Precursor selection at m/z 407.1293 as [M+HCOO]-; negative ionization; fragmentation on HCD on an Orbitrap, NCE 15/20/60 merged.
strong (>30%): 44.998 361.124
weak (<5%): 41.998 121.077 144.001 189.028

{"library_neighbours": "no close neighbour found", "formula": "C18H20ClFN4O", "fragments": "361.124 C18H19ClFN4O-, 121.077 C7H9N2-", "name": "N-[1-(4-chloro-3-fluorophenyl)pyrrolidin-3-yl]-5-cyclopropyl-1-methyl-1H-pyrazole-4-carboxamide", "smiles": "c1(C2CC2)c(C(=O)NC2CCN(c3ccc(Cl)c(F)c3)C2)cnn1C"}
